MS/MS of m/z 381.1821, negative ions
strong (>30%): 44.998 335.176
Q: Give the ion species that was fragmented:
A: [M+HCOO]-
Q: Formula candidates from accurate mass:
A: C21H24N2O2 (+0.4 ppm), C16H27F3N2S (-2.4 ppm), C15H30Cl2N4 (-2.5 ppm), C16H25ClN6 (+2.9 ppm), C16H24F4N2O (+4.2 ppm); 16 CHNOPSFCl formulas within 5 ppm
Q: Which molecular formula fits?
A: C21H24N2O2
Q: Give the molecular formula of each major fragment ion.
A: 335.176 C21H23N2O2-
Q: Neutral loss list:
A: CH2O2 (formic acid from the adduct) to 335.176
Q: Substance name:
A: N-[4-methyl-3-(2-oxopiperidin-1-yl)phenyl]-2-(3-methylphenyl)acetamide
Q: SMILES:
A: Cc1cccc(CC(=O)Nc2ccc(C)c(N3CCCCC3=O)c2)c1
Q: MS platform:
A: Orbitrap ID-X
Q: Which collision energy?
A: NCE 20%
